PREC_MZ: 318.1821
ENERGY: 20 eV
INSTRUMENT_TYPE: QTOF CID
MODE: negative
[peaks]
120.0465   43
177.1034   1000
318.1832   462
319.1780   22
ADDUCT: [M-H]-
NEUTRAL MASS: 319.1896
CANDIDATE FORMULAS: C17H25N3O3 (-0.7 ppm), C11H26N7O2P (+2.6 ppm), C10H25N9OS (-2.8 ppm), C12H25F4N3O2 (+3.4 ppm), C15H22FN7 (-8.4 ppm); 16 CHNOPSFCl formulas within 10 ppm
FORMULA: C17H25N3O3
FRAGMENTS: 177.1034 C10H13N2O-; 120.0465 C7H6NO-
SMILES: CC1(C)OCCC1NC(=O)N1CCN(c2cccc(O)c2)CC1
